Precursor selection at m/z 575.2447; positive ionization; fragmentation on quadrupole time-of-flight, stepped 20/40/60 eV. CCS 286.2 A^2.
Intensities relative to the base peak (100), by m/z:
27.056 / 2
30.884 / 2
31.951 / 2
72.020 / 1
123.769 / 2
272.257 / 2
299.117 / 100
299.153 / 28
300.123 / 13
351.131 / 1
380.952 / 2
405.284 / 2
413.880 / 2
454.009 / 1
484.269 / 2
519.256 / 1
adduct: [2M+Na]+
neutral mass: 276.1274
formula: C15H17FN2O2
